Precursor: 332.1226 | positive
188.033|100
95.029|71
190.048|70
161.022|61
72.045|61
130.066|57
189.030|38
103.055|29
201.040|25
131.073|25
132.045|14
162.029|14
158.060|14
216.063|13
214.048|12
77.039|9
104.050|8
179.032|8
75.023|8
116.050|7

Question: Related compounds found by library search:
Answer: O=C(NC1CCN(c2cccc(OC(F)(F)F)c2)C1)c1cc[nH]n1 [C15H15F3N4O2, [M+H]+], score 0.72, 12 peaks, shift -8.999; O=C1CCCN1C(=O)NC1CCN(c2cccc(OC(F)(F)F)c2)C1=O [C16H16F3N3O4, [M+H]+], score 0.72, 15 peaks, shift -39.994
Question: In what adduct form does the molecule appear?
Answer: [M+H]+
Question: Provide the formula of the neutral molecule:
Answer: C14H16F3N3O3
Question: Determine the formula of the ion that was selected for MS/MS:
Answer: C14H17F3N3O3+
Question: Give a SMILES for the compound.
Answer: CN(C)C(=O)NC1CCN(c2cccc(OC(F)(F)F)c2)C1=O
Question: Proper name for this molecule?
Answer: 3,3-dimethyl-1-{2-oxo-1-[3-(trifluoromethoxy)phenyl]pyrrolidin-3-yl}urea
Question: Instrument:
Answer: Bruker timsTOF Pro 2
Question: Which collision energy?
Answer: 60 eV
Question: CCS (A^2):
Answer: 174.9
